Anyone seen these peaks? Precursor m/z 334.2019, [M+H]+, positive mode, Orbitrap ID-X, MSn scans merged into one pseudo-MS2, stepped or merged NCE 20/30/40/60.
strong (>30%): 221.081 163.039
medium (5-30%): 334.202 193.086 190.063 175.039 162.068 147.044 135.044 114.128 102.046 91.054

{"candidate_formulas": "C12H27N7O2S (-0.2 ppm), C19H27NO4 (+1.8 ppm), C20H23N5 (-2.2 ppm); 10 CHNOPSFCl formulas within 5 ppm", "formula": "C19H27NO4", "class": "Cinnamic acids and derivatives", "name": "Cinoctramide", "smiles": "COc1cc(C=CC(=O)N2CCCCCCC2)cc(OC)c1OC"}
